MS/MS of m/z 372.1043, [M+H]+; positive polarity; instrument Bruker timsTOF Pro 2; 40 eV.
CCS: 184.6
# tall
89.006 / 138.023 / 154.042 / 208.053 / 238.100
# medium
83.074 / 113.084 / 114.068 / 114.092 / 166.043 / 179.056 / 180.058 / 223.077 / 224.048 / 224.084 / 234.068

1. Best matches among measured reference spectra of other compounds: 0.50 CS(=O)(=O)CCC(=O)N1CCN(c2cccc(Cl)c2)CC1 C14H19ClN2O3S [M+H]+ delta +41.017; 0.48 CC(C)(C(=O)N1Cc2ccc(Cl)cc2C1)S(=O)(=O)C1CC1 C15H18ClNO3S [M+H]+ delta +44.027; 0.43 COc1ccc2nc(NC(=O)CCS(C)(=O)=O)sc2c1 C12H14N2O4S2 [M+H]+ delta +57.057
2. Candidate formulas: C20H15F2NO4 (+0.3 ppm), C17H22ClNO4S (+3.3 ppm), C14H24F2NO2PS2 (+4.3 ppm), C12H22ClF4NO3S (+6.8 ppm), C10H19FN5O7P (-9.7 ppm); 121 CHNOPSFCl formulas within 10 ppm
3. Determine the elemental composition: C17H22ClNO4S
4. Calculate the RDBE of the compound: 7
5. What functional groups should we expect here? amide; sulfone; benzene ring; morpholine; aryl chloride
6. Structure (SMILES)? CC(C)(C(=O)N1CCOC(c2cccc(Cl)c2)C1)S(=O)(=O)C1CC1
